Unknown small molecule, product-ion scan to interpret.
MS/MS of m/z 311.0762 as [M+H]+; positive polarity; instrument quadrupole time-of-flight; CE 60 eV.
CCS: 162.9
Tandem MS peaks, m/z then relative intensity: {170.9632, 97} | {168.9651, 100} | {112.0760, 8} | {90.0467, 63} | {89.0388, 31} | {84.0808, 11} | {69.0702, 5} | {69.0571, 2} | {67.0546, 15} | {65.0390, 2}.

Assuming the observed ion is [M+H]+, M is 311.0762 - 1.0073 = 310.0689 Da.
Elemental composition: C14H19BrN2O, +2.7 ppm, RDBE 6.
Key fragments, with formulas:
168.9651 C7H6Br+, loss of C7H14N2O
112.0760 C6H10NO+, loss of C8H10BrN
90.0467 C7H6+, loss of C7H14BrN2O
89.0388 C7H5+, loss of C7H15BrN2O
84.0808 C5H10N+, loss of C9H10BrNO
69.0702 C5H9+, loss of C9H11BrN2O
67.0546 C5H7+, loss of C9H13BrN2O
Identified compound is 3-amino-N-[(2-bromophenyl)methyl]-N-methylcyclopentane-1-carboxamide; C14H19BrN2O; c1(Br)ccccc1CN(C)C(=O)C1CCC(N)C1
